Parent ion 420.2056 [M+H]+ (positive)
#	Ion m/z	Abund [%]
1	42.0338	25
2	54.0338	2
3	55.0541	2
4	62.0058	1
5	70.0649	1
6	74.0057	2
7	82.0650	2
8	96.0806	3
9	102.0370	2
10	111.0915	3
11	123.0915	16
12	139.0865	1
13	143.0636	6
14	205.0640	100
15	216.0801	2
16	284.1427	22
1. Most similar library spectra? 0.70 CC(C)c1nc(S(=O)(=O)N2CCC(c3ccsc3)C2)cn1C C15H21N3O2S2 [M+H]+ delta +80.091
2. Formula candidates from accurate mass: C15H29F4N5O2S (+1.2 ppm), C20H29N5O3S (-1.9 ppm), C14H28F3N5O6 (-2.0 ppm); 56 CHNOPSFCl formulas within 5 ppm
3. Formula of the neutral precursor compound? C20H29N5O3S
4. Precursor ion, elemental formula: C20H30N5O3S+
5. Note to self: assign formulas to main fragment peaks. 284.1427 C13H22N3O2S+, 123.0915 C7H11N2+, 42.0338 C2H4N+
6. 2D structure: C1CN(S(=O)(=O)c2cn(C)c(C(C)C)n2)CCC1COc1cc2c(nn1)CCC2
7. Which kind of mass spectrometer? Orbitrap ID-X
8. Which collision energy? 60% (normalized)
